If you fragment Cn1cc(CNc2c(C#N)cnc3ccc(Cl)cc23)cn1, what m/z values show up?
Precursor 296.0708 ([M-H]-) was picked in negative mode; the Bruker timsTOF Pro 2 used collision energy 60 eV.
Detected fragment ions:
200.002;100 C10H3ClN3-
164.026;56 C10H2N3-
90.010;19
166.041;9 C10H4N3-
165.033;3 C10H3N3-
CCS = 169.6
